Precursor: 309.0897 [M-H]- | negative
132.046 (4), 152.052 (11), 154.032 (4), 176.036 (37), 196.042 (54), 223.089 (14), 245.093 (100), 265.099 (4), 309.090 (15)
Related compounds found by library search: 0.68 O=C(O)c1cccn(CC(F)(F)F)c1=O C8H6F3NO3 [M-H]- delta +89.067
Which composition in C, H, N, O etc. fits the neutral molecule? C14H15FN2O5
Connectivity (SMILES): CC(=O)Nc1cc(C(=O)N2CCOCC2C(=O)O)ccc1F
MS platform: Bruker timsTOF Pro 2
CE: 20 eV
Collision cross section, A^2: 166.9
